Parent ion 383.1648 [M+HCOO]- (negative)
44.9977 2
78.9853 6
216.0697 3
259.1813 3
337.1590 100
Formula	C17H26N2O3S
Name	2-[cyclohexyl(methylsulfonyl)amino]-N-(2,5-dimethylphenyl)acetamide
Smiles	Cc1ccc(C)c(NC(=O)CN(C2CCCCC2)S(C)(=O)=O)c1
Instrument	Orbitrap ID-X
Collision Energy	15% (normalized)
